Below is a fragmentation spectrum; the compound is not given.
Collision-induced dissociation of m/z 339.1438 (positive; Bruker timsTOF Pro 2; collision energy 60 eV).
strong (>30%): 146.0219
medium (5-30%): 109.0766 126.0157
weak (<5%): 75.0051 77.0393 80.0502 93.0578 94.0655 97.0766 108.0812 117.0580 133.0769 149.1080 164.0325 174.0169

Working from [M+H]+: M = 339.1438 - 1.0073 = 338.1365 Da.
55 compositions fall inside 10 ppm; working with C16H17F3N4O (+3.2 ppm; RDBE 9).
Fragment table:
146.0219 C6H3F3N+, loss of C10H15N3O
109.0766 C6H9N2+, loss of C10H9F3N2O
Possible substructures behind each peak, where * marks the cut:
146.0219 *c1ccc(C(F)(F)F)cn1
109.0766 *C(*)c1c(C)n[nH]c1C
Compound: 2-[2-(3,5-dimethyl-1H-pyrazol-4-yl)pyrrolidine-1-carbonyl]-5-(trifluoromethyl)pyridine. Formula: C16H17F3N4O. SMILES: Cc1n[nH]c(C)c1C1CCCN1C(=O)c1ccc(C(F)(F)F)cn1.
